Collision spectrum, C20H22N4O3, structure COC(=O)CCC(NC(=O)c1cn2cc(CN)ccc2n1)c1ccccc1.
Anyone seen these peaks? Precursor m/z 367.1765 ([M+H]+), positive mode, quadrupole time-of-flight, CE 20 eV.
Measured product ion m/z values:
abundant, 30-100%: [117.0704, 177.0919, 191.0936]
less abundant, 5-30%: [145.0654, 174.0666, 367.1767]
low abundance, 0-5%: [335.1509]
